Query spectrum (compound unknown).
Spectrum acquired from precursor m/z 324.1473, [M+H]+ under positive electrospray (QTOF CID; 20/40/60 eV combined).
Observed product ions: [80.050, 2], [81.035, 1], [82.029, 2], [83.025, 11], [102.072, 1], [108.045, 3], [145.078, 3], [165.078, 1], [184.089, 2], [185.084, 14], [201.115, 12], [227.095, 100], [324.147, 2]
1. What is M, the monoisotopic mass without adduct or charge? 323.1394
2. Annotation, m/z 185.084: C7H10FN4O+
3. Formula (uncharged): C14H18FN5O3
4. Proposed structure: Cc1nnc(N2CC(F)CC2CNC(=O)NCc2ccoc2)o1
5. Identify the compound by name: 3-{[(2S,4S)-4-fluoro-1-(5-methyl-1,3,4-oxadiazol-2-yl)pyrrolidin-2-yl]methyl}-1-[(furan-3-yl)methyl]urea
